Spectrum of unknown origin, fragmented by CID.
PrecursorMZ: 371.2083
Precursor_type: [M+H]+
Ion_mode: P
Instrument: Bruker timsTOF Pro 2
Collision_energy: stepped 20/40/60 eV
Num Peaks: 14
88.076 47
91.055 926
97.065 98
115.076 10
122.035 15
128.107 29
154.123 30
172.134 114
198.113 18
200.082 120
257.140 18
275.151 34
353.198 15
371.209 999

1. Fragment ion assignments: 200.082 C11H10N3O+; 172.134 C9H18NO2+; 91.055 C7H7+
2. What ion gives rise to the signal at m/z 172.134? C9H18NO2+
3. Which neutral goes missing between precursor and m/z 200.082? C9H17NO2
4. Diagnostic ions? 91.055 = benzyl/tropylium
5. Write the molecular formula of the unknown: C20H26N4O3
6. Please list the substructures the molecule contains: urea; benzene ring; morpholine; pyrazole
7. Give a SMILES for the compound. CC1CN(C(=O)Nc2cnn(Cc3ccccc3)c2)CC2(CCOC2C)O1
